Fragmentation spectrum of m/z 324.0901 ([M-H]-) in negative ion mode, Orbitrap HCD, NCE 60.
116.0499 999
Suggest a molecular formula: C18H16ClN3O
What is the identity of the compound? N-[(4-CHLOROPHENYL)METHYL]-3-METHYL-1-PHENYL-1H-PYRAZOLE-5-CARBOXAMIDE
Annotated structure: Cc1cc(C(=O)NCc2ccc(Cl)cc2)n(-c2ccccc2)n1
